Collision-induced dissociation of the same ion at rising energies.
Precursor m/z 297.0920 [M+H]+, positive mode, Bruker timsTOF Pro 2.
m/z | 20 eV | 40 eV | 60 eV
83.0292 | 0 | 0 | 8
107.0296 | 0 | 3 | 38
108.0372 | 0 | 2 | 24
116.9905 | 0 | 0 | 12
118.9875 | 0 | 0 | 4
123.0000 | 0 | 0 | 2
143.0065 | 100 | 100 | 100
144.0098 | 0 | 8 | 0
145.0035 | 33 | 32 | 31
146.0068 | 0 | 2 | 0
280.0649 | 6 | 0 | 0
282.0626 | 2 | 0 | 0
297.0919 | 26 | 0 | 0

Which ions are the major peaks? 143.0065 C7H5ClF+, 108.0372 C7H5F+, 107.0296 C7H4F+. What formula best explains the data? C13H14ClFN4O. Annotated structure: n1c(C(N)=O)nn(Cc2ccc(Cl)cc2F)c1CCC.
